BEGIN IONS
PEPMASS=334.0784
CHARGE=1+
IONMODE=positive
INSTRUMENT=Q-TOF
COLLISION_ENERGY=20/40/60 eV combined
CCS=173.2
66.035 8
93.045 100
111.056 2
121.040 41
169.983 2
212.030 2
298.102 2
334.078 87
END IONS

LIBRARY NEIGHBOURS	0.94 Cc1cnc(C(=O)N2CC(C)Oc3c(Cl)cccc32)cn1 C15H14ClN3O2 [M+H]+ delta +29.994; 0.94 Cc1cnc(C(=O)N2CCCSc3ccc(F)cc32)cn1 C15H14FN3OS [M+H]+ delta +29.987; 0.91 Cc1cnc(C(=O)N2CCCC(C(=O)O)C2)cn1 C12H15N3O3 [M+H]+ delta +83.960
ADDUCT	[M+H]+
FORMULA	C16H16ClN3OS
FRAGMENTS	121.040 C6H5N2O+; 93.045 C5H5N2+; 66.035 C4H4N+
SMILES	Cc1cnc(C(=O)N2CC(C)CSc3ccc(Cl)cc32)cn1
